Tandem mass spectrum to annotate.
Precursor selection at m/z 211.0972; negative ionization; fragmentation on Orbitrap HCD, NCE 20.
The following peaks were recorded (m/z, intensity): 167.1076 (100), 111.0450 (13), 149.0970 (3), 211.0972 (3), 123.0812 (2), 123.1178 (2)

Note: [M-H]- assumed; M = 211.0972 + 1.0073 = 212.1045 Da.
Mass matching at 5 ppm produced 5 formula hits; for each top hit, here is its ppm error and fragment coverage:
C11H16O4 -1.8 ppm, 100%
C5H17N4O3P +3.1 ppm, 11%
C12H17FS +4.6 ppm, 2%
Peak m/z 123.1178 is consistent with C9H15-, a subformula of C11H16O4 but not of C5H17N4O3P.
Best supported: C11H16O4, mass error -1.8 ppm, RDBE 4.
Peak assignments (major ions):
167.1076 C10H15O2-, loss of carbon dioxide (CO2)
149.0970 C10H13O-, loss of CH2O3
111.0450 C6H7O2-, loss of C5H8O2
Can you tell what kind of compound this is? Fatty acids and conjugates
All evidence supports C11H16O4 with the connectivity C(C)(=CC(C)=CC(=O)O)CC(C)C(=O)O.
